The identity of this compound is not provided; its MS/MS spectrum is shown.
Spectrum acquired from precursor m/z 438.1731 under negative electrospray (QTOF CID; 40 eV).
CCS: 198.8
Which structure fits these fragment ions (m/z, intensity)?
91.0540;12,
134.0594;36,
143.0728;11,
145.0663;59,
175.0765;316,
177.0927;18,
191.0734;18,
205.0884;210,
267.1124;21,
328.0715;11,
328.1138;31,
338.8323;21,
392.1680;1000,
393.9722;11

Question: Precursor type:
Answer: [M+HCOO]-
Question: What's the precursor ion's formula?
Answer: C22H26F2NO6-
Question: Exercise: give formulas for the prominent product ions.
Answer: 392.1680 C21H24F2NO4-; 175.0765 C11H11O2-; 145.0663 C10H9O-; 134.0594 C8H8NO-
Question: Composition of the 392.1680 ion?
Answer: C21H24F2NO4-
Question: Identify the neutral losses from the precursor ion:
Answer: CH2O2 (formic acid from the adduct) to 392.1680
Question: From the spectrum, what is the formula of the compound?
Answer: C21H25F2NO4
Question: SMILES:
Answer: O=C(NCC1(c2ccc3c(c2)OCO3)CCOCC1)C1CCCC2C1C2(F)F
